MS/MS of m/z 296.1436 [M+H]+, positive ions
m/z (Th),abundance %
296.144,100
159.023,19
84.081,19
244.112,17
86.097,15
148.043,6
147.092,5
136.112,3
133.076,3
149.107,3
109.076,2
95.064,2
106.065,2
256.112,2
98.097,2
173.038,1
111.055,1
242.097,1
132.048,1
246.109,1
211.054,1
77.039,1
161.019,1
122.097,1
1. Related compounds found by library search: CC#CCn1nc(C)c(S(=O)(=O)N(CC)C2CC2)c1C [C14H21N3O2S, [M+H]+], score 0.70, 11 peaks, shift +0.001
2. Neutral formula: C14H21N3O2S
3. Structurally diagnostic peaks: 84.081 = tetrahydropyridinium (piperidine type)
4. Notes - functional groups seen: sulfonamide; piperidine; pyrazole; alkyne
5. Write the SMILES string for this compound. CC#CCn1nc(C)c(S(=O)(=O)N2CCCCC2)c1C
6. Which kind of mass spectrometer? Bruker timsTOF Pro 2
7. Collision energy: 20/40/60 eV combined
8. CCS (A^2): 170.3
